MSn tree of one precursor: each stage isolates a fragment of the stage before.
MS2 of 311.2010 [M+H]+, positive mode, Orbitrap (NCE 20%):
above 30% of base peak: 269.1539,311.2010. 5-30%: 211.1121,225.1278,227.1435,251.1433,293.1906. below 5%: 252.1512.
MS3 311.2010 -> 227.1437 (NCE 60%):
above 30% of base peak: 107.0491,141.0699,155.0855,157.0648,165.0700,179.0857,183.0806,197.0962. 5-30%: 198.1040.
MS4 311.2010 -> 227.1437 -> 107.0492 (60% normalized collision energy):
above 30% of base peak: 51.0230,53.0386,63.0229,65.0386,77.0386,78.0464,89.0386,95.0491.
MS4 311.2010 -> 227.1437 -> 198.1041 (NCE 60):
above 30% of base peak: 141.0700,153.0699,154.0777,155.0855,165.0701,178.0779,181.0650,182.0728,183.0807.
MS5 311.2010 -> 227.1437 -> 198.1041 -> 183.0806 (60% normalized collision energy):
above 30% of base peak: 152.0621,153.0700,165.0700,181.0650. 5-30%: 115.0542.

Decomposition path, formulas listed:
C21H27O2+ -(C5H8O)-> C16H19O+ -(C9H12)-> C7H7O+
C21H27O2+ -(C5H8O)-> C16H19O+ -(C2H5)-> C14H14O+ -(CH3)-> C13H11O+
Which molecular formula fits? C21H26O2. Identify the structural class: Steroids and steroid derivatives / Estrane steroids. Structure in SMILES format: C(=C)CC1(O)CCC2C3CCC4=CC(=O)CCC4=C3C=CC21C. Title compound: Altrenogest.
